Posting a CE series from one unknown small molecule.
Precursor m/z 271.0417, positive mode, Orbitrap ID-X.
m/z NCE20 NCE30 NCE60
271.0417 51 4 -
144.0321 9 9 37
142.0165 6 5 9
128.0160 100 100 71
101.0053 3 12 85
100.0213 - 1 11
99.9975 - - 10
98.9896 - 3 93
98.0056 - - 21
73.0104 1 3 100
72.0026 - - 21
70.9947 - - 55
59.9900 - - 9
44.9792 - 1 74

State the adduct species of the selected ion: [M+H]+
Which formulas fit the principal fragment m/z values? 144.0321 C5H7ClN3+, 128.0160 C5H6NOS+, 100.0213 C4H6NS+, 98.9896 C4H3OS+, 98.0056 C4H4NS+
Which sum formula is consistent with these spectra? C10H11ClN4OS
Annotation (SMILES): COc1nscc1CN(C)c1ncncc1Cl
